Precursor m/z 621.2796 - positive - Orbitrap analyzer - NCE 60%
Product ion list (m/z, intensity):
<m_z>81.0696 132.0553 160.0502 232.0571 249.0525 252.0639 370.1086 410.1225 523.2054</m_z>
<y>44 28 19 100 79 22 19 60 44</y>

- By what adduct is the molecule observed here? [M+H]+
- What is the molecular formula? C33H35F3N6O3
- Which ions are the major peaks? 523.2054 C30H25F2N6O+; 410.1225 C21H15F3N5O+; 81.0696 C6H9+
- Suggested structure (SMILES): CC(C)CCNC(=O)c1ccc2c(c1)nc(Nc1n[nH]c3ccc(-c4ccccc4OC(F)(F)F)cc13)n2C1CCC(O)CC1
- Best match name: IRAK inhibitor 4
